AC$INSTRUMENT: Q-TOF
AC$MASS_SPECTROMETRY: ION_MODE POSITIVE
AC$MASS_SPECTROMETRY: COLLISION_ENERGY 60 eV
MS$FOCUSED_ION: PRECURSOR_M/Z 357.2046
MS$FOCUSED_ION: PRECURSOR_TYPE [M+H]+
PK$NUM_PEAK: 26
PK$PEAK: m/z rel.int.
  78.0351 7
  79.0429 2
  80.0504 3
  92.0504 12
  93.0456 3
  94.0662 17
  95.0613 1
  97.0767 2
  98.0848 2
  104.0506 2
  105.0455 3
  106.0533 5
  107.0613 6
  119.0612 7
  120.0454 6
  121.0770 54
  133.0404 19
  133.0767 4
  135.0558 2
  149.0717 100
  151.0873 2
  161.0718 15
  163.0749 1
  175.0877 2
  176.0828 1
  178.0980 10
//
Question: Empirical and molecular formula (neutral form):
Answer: C18H24N6O2
Question: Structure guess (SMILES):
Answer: CN(C)c1ccncc1C(=O)N1CCN(C)C(c2nc(C3CC3)no2)C1
